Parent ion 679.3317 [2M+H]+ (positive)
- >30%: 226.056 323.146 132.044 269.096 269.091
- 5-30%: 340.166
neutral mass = 339.1617
formula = C16H25N3O3S
groups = amide, secondary amine, sulfonamide, benzene ring, piperazine
smiles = CCS(=O)(=O)NCc1ccc(C(=O)N2CCNC(C)(C)C2)cc1
instrument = Bruker timsTOF Pro 2
collision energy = 60 eV
ccs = 255.2
